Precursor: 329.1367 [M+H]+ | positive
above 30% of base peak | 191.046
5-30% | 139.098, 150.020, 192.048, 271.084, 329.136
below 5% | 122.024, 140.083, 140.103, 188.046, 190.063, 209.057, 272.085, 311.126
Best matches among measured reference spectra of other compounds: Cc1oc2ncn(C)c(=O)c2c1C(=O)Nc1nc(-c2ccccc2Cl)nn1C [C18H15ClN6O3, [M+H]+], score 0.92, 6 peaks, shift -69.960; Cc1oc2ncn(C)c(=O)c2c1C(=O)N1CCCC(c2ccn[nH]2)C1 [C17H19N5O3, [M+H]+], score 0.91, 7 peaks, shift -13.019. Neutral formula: C15H16N6O3. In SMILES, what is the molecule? n1(C)cnc2oc(C)c(C(=O)Nc3nnc4n3CCCC4)c2c1=O. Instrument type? Bruker timsTOF Pro 2. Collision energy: 40 eV. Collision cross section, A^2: 171.0.
